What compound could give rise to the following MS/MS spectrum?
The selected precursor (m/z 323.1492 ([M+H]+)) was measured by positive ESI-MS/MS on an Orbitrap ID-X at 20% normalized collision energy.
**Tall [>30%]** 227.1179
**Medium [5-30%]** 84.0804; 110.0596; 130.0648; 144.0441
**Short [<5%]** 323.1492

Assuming [M+H]+, subtracting the adduct gives 323.1492 - 1.0073 = 322.1419 Da for the neutral.
Exam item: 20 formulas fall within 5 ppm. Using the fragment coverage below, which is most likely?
C10H22N6O4S -1.2 ppm, 86%
C11H15FN10O +1.5 ppm, 100%
C18H18N4O2 -3.3 ppm, 100%
C12H23ClN4O4 +3.5 ppm, 86%
Result: C18H18N4O2 (-3.3 ppm, RDBE 12). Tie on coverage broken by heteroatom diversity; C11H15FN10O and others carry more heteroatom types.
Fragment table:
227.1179 C14H15N2O+, loss of C4H4N2O
144.0441 C9H6NO+, loss of C9H13N3O
110.0596 C6H8NO+, loss of C12H11N3O
84.0804 C5H10N+, loss of C13H9N3O2; tetrahydropyridinium (piperidine type)
Structural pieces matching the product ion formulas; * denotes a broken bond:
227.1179 *C1CCCN(C(=O)c2cc3ccccc3[nH]2)C1
144.0441 *C(=O)c1cc2ccccc2[nH]1
110.0596 *C(=O)N1CCCC(*)C1
84.0804 *C1CCCN(*)C1
These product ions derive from O=C(c1cc2ccccc2[nH]1)N1CCCC(Oc2cnccn2)C1, molecular formula C18H18N4O2.
Why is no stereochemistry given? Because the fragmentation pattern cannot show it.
